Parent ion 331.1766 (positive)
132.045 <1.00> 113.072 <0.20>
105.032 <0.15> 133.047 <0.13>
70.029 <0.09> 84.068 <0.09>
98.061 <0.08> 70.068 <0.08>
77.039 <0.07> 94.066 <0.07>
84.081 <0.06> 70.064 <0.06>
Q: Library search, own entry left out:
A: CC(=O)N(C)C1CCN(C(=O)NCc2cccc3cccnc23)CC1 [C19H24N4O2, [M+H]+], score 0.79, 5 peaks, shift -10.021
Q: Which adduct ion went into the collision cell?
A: [M+H]+
Q: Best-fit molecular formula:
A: C17H22N4O3
Q: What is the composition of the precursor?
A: C17H23N4O3+
Q: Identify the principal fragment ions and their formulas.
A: 113.072 C5H9N2O+, 98.061 C5H8NO+, 94.066 C6H8N+, 84.081 C5H10N+, 84.068 C4H8N2+, 77.039 C6H5+, 70.064 C4H8N+, 70.029 C3H4NO+
Q: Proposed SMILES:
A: O=C(CCn1ncc(=O)c2ccccc21)N1CCN(CCO)CC1
Q: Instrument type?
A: Bruker timsTOF Pro 2
Q: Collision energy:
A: 60 eV
Q: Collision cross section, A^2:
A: 170.9
